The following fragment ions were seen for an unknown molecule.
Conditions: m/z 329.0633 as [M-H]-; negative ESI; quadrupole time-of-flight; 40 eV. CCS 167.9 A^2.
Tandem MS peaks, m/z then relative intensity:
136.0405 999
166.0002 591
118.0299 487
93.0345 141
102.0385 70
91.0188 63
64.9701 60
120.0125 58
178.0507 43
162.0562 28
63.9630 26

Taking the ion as [M-H]-, the neutral mass is 329.0633 + 1.0073 = 330.0706 Da.
90 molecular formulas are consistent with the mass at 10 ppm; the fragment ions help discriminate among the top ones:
C13H18N2O4S2 -0.7 ppm, 100%
C11H12F2N6O2S -1.4 ppm, 100%
C12H16FN4O2PS -3.0 ppm, 100%
Candidate C13H18N2O4S2 preferred (-0.7 ppm, RDBE 6); candidates such as C11H12F2N6O2S achieve the same coverage only with more heteroatom kinds.
With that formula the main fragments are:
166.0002 C4H8NO2S2-, loss of C9H9NO2
136.0405 C7H6NO2-, loss of C6H11NO2S2
118.0299 C7H4NO-, loss of C6H13NO3S2
102.0385 C4H8NS-, loss of C9H9NO4S
93.0345 C6H5O-, loss of C7H12N2O3S2
Compound: C(=O)(NCCS(=O)(=O)N1CCSCC1)c1ccccc1O; Formula: C13H18N2O4S2
